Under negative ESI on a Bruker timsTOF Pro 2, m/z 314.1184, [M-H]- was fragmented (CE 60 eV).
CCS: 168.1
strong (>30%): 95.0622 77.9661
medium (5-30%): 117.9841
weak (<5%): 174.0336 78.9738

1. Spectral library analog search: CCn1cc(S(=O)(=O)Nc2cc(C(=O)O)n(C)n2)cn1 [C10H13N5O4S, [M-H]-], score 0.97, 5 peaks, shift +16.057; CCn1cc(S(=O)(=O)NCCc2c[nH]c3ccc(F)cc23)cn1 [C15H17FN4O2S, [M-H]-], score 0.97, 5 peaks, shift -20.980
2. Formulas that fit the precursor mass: C12H19FN5O2P (-1.2 ppm), C13H21N3O4S (+1.3 ppm), C11H23FNO6P (+3.1 ppm), C9H20F2N5O3P (-4.8 ppm), C9H21N3O9 (-6.7 ppm); 46 CHNOPSFCl formulas within 10 ppm
3. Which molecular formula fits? C13H21N3O4S
4. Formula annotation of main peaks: 95.0622 C5H7N2-, 78.9738 HNO2S-, 77.9661 NO2S-
5. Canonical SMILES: CCn1cc(S(=O)(=O)NC2(CC(=O)O)CCCCC2)cn1
